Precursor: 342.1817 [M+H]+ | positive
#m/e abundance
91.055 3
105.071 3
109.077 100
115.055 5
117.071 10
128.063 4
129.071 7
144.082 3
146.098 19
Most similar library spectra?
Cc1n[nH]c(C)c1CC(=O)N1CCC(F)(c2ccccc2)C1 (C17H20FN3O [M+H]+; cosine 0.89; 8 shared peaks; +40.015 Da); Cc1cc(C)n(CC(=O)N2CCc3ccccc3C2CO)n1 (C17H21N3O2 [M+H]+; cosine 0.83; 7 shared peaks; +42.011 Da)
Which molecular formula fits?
C19H23N3O3
What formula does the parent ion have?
C19H24N3O3+
Annotate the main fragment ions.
146.098 C10H12N+; 129.071 C10H9+; 117.071 C9H9+; 115.055 C9H7+; 109.077 C6H9N2+
Resolved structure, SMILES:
Cc1nn(C)cc1CCC(=O)N1CCC(C(=O)O)(c2ccccc2)C1
MS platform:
Bruker timsTOF Pro 2
CE:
60 eV
CCS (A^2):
179.8
